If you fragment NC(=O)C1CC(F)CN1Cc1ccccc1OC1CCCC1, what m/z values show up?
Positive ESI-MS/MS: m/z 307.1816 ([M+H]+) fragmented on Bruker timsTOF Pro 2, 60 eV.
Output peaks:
strong (>30%): 107.050 77.039
medium (5-30%): 79.055
Collision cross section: 168.0
